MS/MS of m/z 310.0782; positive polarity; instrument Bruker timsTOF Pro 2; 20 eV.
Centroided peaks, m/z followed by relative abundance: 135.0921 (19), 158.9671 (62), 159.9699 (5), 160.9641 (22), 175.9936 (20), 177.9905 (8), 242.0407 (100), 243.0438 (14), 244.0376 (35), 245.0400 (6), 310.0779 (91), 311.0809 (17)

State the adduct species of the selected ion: [M+H]+. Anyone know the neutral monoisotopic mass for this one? 309.0703. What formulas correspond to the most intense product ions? 242.0407 C11H13ClNOS+, 175.9936 C6H7ClNOS+, 158.9671 C6H4ClOS+. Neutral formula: C14H16ClN3OS. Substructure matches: amide; thiophene; pyrazole; aryl chloride. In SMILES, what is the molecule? Cc1csc(C(=O)NC2CC(Cn3cccn3)C2)c1Cl.
